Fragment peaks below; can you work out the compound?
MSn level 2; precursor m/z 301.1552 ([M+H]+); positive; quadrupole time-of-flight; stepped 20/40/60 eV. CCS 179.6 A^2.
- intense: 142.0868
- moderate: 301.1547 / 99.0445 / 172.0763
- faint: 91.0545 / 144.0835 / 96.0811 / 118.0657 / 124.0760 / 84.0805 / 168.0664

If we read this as [M+H]+, the neutral should be 301.1552 - 1.0073 = 300.1479 Da.
Filtering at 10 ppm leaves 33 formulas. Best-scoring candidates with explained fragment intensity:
C17H20N2O3 +1.8 ppm, 97%
C14H21FN2O4 -2.0 ppm, 89%
C10H17FN8O2 +6.9 ppm, 96%
C14H24N2O3S -9.5 ppm, 89%
Result: C17H20N2O3 (+1.8 ppm, RDBE 9). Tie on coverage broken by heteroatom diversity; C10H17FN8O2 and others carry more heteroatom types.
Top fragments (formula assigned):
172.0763 C11H10NO+, loss of C6H11NO2
142.0868 C7H12NO2+, loss of C10H9NO
99.0445 C5H7O2+, loss of C12H14N2O
96.0811 C6H10N+, loss of C11H11NO3
91.0545 C7H7+, loss of C10H14N2O3
ID: Cc1ccc(-c2cc(CN3CCCC(C(=O)O)C3)on2)cc1  FORMULA: C17H20N2O3
